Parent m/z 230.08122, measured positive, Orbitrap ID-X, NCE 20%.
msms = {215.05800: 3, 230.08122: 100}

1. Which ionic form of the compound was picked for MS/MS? [M+H]+
2. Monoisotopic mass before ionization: 229.0739
3. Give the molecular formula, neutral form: C13H11NO3
4. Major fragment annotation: 215.05800 C12H9NO3+
5. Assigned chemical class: Furanoquinolines
6. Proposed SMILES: COc1ccc2nc3occc3c(OC)c2c1
7. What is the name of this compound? Pteleine
8. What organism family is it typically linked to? Rutaceae
